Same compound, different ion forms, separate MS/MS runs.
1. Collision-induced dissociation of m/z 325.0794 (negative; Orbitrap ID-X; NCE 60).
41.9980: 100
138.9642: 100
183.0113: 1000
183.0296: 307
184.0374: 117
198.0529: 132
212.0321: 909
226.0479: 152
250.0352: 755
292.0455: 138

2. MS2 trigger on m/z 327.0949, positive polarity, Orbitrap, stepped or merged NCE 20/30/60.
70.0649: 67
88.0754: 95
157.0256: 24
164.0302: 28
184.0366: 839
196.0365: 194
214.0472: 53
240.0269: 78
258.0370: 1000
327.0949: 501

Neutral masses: 326.0867 from 325.0794 as [M-H]-, 326.0876 from 327.0949 as [M+H]+.
Top-ranked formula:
C15H13F3N2O3
Annotated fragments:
from the [M+H]+ precursor, 240.0269 C11H5F3NO2+, 196.0365 C10H5F3N+, 184.0366 C9H5F3N+, 88.0754 C4H10NO+, 70.0649 C4H8N+
Report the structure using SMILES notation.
CC1(O)CN(C(=O)c2cc3ccc(C(F)(F)F)cc3[nH]c2=O)C1
